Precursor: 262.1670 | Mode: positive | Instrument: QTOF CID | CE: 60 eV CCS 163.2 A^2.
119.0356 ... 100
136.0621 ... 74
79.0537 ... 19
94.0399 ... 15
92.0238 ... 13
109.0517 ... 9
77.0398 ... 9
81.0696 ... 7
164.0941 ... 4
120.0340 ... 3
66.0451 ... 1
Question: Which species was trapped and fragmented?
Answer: [M+H]+
Question: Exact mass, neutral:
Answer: 261.1590
Question: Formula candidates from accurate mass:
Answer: C13H19N5O (+2.9 ppm), C11H24N3O2P (-3.4 ppm), C13H27NS2 (+4.7 ppm), C12H23NO5 (+8.0 ppm); 8 CHNOPSFCl formulas within 10 ppm
Question: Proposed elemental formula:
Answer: C13H19N5O
Question: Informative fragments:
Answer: 136.0621 = protonated adenine
Question: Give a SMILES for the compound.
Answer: n1(CC)cnc2c(NC3CCC(O)CC3)ncnc21
Question: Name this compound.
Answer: (1r,4r)-4-[(9-ethyl-9H-purin-6-yl)amino]cyclohexan-1-ol
